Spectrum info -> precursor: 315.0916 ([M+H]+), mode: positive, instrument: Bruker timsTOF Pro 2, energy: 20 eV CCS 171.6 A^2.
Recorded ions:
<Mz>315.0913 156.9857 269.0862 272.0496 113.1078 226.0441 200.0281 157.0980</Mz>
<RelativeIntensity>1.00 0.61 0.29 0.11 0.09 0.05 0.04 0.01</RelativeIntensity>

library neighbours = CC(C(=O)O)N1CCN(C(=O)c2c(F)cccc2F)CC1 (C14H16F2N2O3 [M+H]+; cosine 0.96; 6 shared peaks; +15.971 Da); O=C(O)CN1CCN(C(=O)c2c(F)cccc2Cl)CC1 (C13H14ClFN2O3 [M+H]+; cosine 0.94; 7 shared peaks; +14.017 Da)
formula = C14H16ClFN2O3
neutral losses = CH2O2 (formic acid (or H2O + CO)) to 269.0862
rdbe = 7
groups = carboxylic acid, amide, tertiary amine, benzene ring, piperazine, aryl fluoride, aryl chloride
smiles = OC(=O)C(C)N1CCN(C(=O)c2ccc(F)cc2Cl)CC1
